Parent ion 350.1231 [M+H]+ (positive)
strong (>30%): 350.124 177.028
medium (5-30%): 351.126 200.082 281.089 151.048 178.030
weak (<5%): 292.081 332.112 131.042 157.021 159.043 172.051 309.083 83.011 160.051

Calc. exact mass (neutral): 349.1150. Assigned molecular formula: C16H14F3N5O. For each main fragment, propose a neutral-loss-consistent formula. 332.112 C16H13F3N5+, 292.081 C13H9F3N5+, 200.082 C11H10N3O+, 177.028 C6H4F3N2O+, 151.048 C5H6F3N2+. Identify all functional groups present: amide, benzene ring, imidazole, pyrazole, trifluoromethyl. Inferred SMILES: O=C(Nc1nc2ccccc2n1C1CC1)c1ccn(CC(F)(F)F)n1. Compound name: N-(1-cyclopropyl-1H-1,3-benzodiazol-2-yl)-1-(2,2,2-trifluoroethyl)-1H-pyrazole-3-carboxamide. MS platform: Bruker timsTOF Pro 2. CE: 20/40/60 eV combined. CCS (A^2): 175.3.
